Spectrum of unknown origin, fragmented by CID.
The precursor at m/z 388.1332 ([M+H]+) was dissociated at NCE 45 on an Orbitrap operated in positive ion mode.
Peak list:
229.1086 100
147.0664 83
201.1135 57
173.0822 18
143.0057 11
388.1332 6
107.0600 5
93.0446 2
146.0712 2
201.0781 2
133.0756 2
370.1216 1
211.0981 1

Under [M+H]+, neutral M equals 388.1332 - 1.0073 = 387.1259 Da.
61 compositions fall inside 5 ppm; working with C19H19ClFN5O (-0.8 ppm; RDBE 12).
Formulas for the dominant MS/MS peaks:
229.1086 C12H13N4O+, loss of C7H7ClFN
201.1135 C11H13N4+, loss of C8H7ClFNO
173.0822 C9H9N4+, loss of C10H11ClFNO
147.0664 C7H7N4+, loss of C12H13ClFNO
143.0057 C7H5ClF+, loss of C12H15N5O
Explained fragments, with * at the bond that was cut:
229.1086 *C(=O)C1CCN(c2nnc3ccccn23)CC1
201.1135 *C1CCN(c2nnc3ccccn23)CC1
143.0057 *Cc1ccc(F)c(Cl)c1
Assigned: N-[(3-CHLORO-4-FLUOROPHENYL)METHYL]-1-{[1,2,4]TRIAZOLO[4,3-A]PYRIDIN-3-YL}PIPERIDINE-4-CARBOXAMIDE / C19H19ClFN5O / C(=O)(NCc1ccc(F)c(Cl)c1)C1CCN(c2nnc3ccccn23)CC1
Isomers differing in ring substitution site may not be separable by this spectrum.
